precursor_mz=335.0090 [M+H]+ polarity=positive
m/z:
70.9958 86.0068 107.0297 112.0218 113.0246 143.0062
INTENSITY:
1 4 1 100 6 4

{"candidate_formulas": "C12H12ClFN2O2S2 (+1.3 ppm), C17H9ClF2OS (-4.0 ppm), C9H7F5N2O4S (-8.8 ppm), C8H8ClFN8S2 (+9.4 ppm); 115 CHNOPSFCl formulas within 10 ppm", "formula": "C12H12ClFN2O2S2", "precursor_ion": "C12H13ClFN2O2S2+", "smiles": "Cc1cc(S(=O)(=O)NC(C)c2nccs2)c(Cl)cc1F", "instrument": "Bruker timsTOF Pro 2", "collision_energy": "60 eV", "ccs": "168.8"}
